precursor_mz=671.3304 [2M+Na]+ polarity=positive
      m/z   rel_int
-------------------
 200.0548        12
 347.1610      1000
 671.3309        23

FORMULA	C17H20N6O
GROUPS	amide, piperidine, pyrimidine
SMILES	c1(C2CCCCN2C(=O)c2nc3nccc(C)n3n2)cccn1C
INSTRUMENT	Bruker timsTOF Pro 2
COLLISION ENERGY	stepped 20/40/60 eV
CCS	259.5
